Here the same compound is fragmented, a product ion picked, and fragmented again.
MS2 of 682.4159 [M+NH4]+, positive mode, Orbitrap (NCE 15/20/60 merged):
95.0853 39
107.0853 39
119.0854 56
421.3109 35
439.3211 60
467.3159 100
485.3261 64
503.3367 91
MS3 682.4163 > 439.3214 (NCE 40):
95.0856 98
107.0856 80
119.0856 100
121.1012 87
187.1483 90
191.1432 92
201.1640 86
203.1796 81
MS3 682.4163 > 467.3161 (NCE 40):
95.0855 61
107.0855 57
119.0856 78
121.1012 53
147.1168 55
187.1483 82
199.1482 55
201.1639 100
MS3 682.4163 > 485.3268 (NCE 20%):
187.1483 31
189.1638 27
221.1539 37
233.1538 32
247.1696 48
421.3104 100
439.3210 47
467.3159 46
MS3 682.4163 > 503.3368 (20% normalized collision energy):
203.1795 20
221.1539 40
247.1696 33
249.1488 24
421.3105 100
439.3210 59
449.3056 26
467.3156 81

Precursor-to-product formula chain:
C36H60NO11+ -(C7H17NO8)-> C29H43O3+
C36H60NO11+ -(C6H17NO7)-> C30H43O4+
C36H60NO11+ -(C6H15NO6)-> C30H45O5+
C36H60NO11+ -(C6H13NO5)-> C30H47O6+
Formula	C36H56O11
Class	Lipids and lipid-like molecules > Prenol lipids > Triterpenoids
Np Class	Terpenoids / Triterpenoids
Smiles	CC1(C)CCC2(C(=O)OC3OC(CO)C(O)C(O)C3O)CCC3(C)C(=CCC4C5(C)CCC(O)C(C)(C(=O)O)C5CCC43C)C2C1O
Name	Ilexhainanoside D
